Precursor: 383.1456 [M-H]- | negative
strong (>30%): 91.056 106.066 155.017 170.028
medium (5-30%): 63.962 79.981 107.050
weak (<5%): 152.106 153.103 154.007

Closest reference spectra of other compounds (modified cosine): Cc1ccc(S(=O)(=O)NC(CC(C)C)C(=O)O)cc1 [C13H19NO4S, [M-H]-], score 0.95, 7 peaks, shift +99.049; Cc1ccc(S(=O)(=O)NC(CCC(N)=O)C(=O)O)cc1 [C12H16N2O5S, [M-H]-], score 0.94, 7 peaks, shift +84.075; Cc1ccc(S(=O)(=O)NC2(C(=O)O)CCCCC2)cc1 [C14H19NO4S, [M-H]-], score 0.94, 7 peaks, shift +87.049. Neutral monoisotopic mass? 384.1541. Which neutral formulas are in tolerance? C12H21N10O3P (-1.8 ppm), C18H28N2O3S2 (-3.3 ppm), C16H29ClO8 (-5.8 ppm), C14H21FN8O2S (+9.5 ppm); 111 CHNOPSFCl formulas within 10 ppm. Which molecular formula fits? C18H28N2O3S2. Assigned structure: CSCCC(NS(=O)(=O)c1ccc(C)cc1)C(=O)NC1CCCCC1. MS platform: Bruker timsTOF Pro 2. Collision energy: 60 eV. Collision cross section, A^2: 195.3.
